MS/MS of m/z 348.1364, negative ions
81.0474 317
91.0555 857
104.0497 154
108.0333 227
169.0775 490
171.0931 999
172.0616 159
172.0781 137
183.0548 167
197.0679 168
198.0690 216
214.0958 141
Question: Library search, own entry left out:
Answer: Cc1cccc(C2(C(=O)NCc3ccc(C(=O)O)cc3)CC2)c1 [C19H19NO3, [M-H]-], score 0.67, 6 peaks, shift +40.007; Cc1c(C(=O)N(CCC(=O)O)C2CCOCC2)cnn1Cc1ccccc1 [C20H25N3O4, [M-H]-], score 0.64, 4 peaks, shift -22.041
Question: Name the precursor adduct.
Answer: [M-H]-
Question: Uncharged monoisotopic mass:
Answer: 349.1426
Question: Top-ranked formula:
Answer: C20H19N3O3
Question: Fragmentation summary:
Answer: 171.0931 C11H11N2-, 169.0775 C11H9N2-, 91.0555 C7H7-
Question: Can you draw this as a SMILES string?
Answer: Cc1c(C(=O)NCc2cccc(C(=O)O)c2)cnn1Cc1ccccc1
Question: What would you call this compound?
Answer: 3-{[(1-benzyl-5-methyl-1H-pyrazol-4-yl)formamido]methyl}benzoic acid
Question: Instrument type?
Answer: Bruker timsTOF Pro 2
Question: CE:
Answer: 40 eV
Question: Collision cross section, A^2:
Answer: 197.9
